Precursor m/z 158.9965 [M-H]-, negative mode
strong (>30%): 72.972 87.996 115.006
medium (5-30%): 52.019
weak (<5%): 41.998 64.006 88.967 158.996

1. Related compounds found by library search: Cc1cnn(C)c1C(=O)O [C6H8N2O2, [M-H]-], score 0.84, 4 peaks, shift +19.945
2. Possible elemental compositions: C4H5N2O3P (0.0 ppm), C5H5ClN2O2 (-1.1 ppm)
3. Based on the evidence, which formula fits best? C5H5ClN2O2
4. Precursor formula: C5H4ClN2O2-
5. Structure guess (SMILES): Clc1cnn(C)c1C(=O)O
6. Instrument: Orbitrap ID-X, MSn scans merged into one pseudo-MS2
7. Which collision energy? stepped or merged NCE 15/20/40/60
